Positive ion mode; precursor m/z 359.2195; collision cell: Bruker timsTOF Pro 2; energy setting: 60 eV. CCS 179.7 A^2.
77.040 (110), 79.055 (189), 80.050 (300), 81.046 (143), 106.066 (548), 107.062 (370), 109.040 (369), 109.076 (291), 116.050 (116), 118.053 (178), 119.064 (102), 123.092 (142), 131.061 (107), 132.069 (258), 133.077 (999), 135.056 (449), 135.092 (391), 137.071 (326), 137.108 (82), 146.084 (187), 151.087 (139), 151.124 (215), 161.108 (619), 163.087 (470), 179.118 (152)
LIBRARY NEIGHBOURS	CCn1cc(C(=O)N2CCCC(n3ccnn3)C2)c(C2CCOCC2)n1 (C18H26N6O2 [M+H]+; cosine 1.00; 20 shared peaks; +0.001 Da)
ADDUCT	[M+H]+
FORMULA	C18H26N6O2
FRAGMENTS	163.087 C9H11N2O+; 161.108 C10H13N2+; 135.056 C7H7N2O+; 133.077 C8H9N2+; 106.066 C7H8N+
SMILES	CCn1cc(C(=O)N2CCCC(n3cncn3)C2)c(C2CCOCC2)n1
